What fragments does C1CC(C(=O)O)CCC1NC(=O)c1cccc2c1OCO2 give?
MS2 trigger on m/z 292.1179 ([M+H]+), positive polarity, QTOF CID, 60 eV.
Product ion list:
strong (>30%): 149.024 [C8H5O3+]
medium (5-30%): 77.040 [C6H5+] 79.055 [C6H7+] 81.071 [C6H9+] 121.029 [C7H5O2+]
weak (<5%): 91.019 [C6H3O+] 93.035 [C6H5O+]
